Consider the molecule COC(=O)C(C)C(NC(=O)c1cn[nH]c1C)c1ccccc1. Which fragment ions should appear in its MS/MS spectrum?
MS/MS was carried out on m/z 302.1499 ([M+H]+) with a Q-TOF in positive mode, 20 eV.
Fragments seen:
106.066 6 C7H8N+
109.040 36 C5H5N2O+
121.065 100
126.067 16 C5H8N3O+
145.065 3 C10H9O+
177.092 13 C11H13O2+
194.118 7 C11H16NO2+
214.098 16 C12H12N3O+
270.125 2 C15H16N3O2+
302.151 6 C16H20N3O3+
Ion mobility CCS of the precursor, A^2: 180.6
